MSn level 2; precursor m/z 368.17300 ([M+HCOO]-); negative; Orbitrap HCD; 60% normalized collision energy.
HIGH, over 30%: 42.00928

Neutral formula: C18H21N5O. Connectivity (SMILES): Cc1ccc(-n2nnnc2NCC(O)c2cc(C)cc(C)c2)cc1.
